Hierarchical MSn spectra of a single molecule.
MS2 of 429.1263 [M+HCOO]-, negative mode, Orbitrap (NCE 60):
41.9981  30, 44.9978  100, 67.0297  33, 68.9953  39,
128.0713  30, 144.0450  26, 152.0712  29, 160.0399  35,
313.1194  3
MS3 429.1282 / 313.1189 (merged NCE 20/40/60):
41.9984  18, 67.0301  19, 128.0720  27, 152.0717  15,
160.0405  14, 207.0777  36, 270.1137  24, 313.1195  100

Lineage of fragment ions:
C19H20F3N2O6-, minus C2H3F3O2 gives C17H17N2O4-
Question: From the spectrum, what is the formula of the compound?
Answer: C18H19F3N2O4
Question: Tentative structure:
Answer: O=C(NCC(O)(c1ccccc1)C(F)(F)F)c1coc(C2CCOCC2)n1
